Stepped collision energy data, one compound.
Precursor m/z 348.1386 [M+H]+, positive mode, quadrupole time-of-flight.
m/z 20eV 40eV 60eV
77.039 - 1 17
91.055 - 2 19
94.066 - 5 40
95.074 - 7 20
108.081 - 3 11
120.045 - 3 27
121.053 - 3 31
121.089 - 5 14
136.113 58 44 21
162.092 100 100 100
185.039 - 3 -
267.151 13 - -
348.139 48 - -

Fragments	267.151 C17H19N2O+; 162.092 C10H12NO+; 136.113 C9H14N+; 121.089 C8H11N+; 121.053 C7H7NO+; 120.045 C7H6NO+; 108.081 C7H10N+; 95.074 C6H9N+
Formula	C17H21N3O3S
Smiles	c1(C)c(C(=O)Nc2ccc(CS(N)(=O)=O)cc2)cc(C)n1C1CC1
